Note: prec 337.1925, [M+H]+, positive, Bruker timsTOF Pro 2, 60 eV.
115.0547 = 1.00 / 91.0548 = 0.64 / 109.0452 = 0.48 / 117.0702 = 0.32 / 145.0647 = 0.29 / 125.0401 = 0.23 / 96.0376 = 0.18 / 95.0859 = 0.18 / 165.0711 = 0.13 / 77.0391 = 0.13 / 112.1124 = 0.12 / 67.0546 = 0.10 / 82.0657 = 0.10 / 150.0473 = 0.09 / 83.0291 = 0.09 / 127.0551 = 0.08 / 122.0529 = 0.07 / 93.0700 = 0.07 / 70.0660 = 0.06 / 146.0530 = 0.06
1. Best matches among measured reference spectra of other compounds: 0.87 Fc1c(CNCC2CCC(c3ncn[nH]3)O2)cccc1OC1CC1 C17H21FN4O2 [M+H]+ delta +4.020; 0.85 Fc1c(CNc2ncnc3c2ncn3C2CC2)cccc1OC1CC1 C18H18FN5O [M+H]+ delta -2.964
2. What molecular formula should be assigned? C18H25FN2O3
3. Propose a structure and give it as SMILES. O=C(NCc1cccc(OC2CC2)c1F)NCC1CC(C)OC1C
